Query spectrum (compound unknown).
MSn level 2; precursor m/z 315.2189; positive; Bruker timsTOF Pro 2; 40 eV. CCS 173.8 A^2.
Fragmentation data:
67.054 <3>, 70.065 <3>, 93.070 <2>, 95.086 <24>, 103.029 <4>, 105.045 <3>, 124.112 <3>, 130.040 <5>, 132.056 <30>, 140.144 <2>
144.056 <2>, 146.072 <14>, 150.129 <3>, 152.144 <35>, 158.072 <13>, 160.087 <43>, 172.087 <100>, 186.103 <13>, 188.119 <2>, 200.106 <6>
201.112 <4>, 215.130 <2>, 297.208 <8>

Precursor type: [M+H]+
What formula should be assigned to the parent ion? C18H27N4O+
Give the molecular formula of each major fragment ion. 172.087 C10H10N3+; 160.087 C9H10N3+; 152.144 C10H18N+
Proposed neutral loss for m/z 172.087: C8H17NO
Anyone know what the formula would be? C18H26N4O
RDBE: 8
Top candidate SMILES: N#Cc1cccnc1N1CCCN(CC2(O)CCCCC2)CC1
